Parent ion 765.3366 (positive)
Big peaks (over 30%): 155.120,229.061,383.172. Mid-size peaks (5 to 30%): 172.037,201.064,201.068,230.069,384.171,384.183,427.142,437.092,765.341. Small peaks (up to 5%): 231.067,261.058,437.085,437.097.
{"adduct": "[2M+H]+", "formula": "C20H22N4O4", "fragments": "383.172 C20H23N4O4+; 229.061 C12H9N2O3+; 155.120 C8H15N2O+", "smiles": "O=C(NCC(=O)N1CCCC1C(=O)NC1CC1)c1cnc2ccccc2c1O", "instrument": "Bruker timsTOF Pro 2", "collision_energy": "stepped 20/40/60 eV", "ccs": "267.2"}
